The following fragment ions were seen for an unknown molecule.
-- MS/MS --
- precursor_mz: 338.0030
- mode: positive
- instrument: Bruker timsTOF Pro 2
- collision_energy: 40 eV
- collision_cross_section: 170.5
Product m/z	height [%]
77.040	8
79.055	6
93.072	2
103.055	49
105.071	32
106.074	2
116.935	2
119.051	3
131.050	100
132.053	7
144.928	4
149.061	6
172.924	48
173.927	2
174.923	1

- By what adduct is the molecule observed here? [M+H]+
- Identify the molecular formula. C14H12BrNO4
- SMILES: O=C(O)c1ccc(CCNC(=O)c2coc(Br)c2)cc1
- So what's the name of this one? 4-{2-[(5-bromofuran-3-yl)formamido]ethyl}benzoic acid
